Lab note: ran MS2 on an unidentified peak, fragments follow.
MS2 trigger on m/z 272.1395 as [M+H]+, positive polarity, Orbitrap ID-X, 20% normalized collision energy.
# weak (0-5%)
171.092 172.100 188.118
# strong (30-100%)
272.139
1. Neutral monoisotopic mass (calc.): 271.1321
2. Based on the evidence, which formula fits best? C15H17N3O2
3. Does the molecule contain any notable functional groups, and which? amide, alcohol, benzene ring, imidazole
4. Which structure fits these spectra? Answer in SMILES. CC(NC(=O)C1(O)CC1)c1ccc(-n2ccnc2)cc1
